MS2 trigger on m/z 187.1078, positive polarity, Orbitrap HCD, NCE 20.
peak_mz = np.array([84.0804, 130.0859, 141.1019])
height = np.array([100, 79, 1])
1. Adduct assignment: [M+H]+
2. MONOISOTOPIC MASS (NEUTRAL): 186.1004
3. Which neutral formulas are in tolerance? C8H14N2O3 (+0.4 ppm)
4. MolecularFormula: C8H14N2O3
5. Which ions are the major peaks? 130.0859 C6H12NO2+; 84.0804 C5H10N+
6. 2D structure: CNC(=O)NC1(C(=O)O)CCCC1
